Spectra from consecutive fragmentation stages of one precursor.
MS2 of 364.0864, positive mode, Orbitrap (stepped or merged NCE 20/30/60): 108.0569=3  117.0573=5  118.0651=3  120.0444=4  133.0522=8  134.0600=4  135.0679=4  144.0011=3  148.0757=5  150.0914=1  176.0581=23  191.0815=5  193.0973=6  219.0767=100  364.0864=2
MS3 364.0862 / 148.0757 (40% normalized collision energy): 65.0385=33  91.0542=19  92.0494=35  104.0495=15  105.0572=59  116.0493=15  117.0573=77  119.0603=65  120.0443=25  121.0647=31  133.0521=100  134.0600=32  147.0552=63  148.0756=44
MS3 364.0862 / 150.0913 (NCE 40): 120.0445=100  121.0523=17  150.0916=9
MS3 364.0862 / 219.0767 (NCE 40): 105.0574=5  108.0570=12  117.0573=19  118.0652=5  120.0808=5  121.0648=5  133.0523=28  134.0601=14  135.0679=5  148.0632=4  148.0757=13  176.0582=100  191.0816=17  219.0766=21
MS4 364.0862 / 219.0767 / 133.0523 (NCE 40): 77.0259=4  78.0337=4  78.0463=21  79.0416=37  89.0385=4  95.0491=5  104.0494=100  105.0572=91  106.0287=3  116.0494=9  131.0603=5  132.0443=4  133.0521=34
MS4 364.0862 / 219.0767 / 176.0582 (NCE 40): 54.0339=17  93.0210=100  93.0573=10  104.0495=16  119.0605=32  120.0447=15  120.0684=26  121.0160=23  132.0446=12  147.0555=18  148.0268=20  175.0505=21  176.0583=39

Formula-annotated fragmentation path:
C17H16ClFN3O3+, minus C8H6ClFN2O2 gives C9H10NO+
C17H16ClFN3O3+, minus C8H4ClFN2O2 gives C9H12NO+
C17H16ClFN3O3+, minus C6H5ClFN gives C11H11N2O3+, minus C3H4NO2 gives C8H7NO+
C17H16ClFN3O3+, minus C6H5ClFN gives C11H11N2O3+, minus C2H3O gives C9H8N2O2+
Adduct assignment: [M+H]+. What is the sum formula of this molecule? C17H15ClFN3O3. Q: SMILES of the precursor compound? COc1ccc(C(=O)Nc2cccc(F)c2Cl)cc1N1CCNC1=O.
